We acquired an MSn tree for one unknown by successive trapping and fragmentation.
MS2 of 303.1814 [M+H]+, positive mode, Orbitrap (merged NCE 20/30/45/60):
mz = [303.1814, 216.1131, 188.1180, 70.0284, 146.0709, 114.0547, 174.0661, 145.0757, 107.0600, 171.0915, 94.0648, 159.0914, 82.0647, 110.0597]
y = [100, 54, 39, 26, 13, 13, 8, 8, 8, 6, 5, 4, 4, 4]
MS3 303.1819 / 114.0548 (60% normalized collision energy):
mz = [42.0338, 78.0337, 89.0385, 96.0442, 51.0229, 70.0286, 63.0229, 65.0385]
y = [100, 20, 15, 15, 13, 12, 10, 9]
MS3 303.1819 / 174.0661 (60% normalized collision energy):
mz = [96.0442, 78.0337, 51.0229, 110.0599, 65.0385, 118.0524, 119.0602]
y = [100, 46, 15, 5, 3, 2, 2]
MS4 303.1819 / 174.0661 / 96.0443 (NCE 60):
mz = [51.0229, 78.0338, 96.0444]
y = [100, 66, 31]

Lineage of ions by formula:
C16H23N4O2+, minus C11H15N3 gives C5H8NO2+
1. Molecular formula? C16H22N4O2
2. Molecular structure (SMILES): O=C(N1CCOCC1)N1CCC2CN(c3ccccn3)CC21
